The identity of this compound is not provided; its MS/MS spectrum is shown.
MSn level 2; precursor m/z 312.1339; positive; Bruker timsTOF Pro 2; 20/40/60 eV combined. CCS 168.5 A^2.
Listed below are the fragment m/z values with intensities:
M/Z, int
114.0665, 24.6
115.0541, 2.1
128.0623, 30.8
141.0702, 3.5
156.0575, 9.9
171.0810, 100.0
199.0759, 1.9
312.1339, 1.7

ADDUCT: [M+H]+
FORMULA: C17H17N3O3
SMILES: c1cc(OC)cc2c(CC(=O)NC(C)c3ncon3)cccc12
